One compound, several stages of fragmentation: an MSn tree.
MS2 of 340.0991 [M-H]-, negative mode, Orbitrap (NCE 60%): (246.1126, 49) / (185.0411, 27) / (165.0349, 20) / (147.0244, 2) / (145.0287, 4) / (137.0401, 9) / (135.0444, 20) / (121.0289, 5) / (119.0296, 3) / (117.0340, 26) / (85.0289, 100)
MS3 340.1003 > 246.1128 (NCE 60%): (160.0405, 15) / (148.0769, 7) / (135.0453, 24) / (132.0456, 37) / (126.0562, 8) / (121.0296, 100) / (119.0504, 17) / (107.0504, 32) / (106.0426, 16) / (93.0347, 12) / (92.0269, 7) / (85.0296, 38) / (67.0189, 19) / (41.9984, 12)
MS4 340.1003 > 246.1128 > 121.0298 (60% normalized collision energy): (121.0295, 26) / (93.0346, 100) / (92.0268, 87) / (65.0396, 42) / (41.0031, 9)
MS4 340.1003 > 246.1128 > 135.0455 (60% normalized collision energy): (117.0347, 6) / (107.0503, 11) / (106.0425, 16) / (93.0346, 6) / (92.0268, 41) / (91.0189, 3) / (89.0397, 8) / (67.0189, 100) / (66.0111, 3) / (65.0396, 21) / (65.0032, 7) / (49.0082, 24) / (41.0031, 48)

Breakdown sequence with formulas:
C16H16F2NO5- -(C2F2O2)-> C14H16NO3- -(C7H11NO)-> C7H5O2-
C16H16F2NO5- -(C2F2O2)-> C14H16NO3- -(C6H9NO)-> C8H7O2-
1. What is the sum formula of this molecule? C16H17F2NO5
2. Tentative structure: FC(F)Oc1cccc(C2CN(C(=O)C3(C(=O)O)CC3)CCO2)c1
